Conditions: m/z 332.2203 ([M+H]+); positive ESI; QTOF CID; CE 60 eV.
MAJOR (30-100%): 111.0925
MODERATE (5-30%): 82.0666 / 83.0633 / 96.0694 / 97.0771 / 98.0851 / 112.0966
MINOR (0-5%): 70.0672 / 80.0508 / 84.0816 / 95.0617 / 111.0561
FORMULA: C16H25N7O
SMILES: CCn1c(C)nnc1CN1CCN(C)C(c2nc(C3CC3)no2)C1
